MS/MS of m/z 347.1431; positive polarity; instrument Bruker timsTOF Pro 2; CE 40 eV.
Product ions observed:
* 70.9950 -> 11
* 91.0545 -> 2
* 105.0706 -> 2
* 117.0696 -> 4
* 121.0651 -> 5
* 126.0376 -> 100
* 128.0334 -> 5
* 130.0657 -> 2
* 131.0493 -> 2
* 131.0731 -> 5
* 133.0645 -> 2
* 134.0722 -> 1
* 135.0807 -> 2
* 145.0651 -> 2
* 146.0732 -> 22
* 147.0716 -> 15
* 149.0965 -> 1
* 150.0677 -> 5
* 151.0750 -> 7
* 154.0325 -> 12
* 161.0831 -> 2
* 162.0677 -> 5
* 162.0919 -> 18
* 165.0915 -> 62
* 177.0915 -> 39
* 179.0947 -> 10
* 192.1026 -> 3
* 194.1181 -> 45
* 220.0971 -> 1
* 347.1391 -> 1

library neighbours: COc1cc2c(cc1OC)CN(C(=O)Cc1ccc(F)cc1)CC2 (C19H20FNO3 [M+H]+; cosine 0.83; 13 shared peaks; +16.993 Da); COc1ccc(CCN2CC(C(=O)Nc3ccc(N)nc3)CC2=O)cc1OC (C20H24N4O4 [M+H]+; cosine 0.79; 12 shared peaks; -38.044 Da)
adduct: [M+H]+
formula: C18H22N2O3S
diagnostic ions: 121.0651 = methoxybenzyl
groups: amide; methoxy; benzene ring; thiazole
smiles: CCc1nc(CC(=O)N2CCc3cc(OC)c(OC)cc3C2)cs1
